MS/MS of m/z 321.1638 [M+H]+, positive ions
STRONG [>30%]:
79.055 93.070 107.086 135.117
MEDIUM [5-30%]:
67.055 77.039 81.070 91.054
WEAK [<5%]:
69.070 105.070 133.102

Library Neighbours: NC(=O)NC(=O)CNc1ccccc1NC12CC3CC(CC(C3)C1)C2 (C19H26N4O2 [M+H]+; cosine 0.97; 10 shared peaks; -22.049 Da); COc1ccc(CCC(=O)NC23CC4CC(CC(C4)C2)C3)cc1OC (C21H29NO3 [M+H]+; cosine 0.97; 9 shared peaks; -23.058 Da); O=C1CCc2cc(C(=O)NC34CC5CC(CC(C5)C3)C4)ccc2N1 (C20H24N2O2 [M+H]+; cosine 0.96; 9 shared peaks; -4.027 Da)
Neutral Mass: 320.1558
Formula: C17H24N2O2S
Smiles: Cc1cc(CSCC(=O)NC23CC4CC(CC(C4)C2)C3)no1
Name: N-(adamantan-1-yl)-2-{[(5-methyl-1,2-oxazol-3-yl)methyl]sulfanyl}acetamide
Instrument: Bruker timsTOF Pro 2
Collision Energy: 60 eV
Ccs: 180.4
